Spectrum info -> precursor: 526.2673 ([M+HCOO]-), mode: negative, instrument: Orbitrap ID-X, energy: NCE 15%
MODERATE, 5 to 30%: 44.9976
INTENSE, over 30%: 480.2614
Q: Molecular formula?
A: C26H35N5O4
Q: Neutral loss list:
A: CH2O2 (formic acid from the adduct) to 480.2614
Q: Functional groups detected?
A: ester; amide; pyridine; piperidine; piperazine
Q: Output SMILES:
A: CCOC(=O)c1[nH]c(C)c(C(=O)N2CCC(CC(=O)N3CCN(c4ccccn4)CC3)CC2)c1C
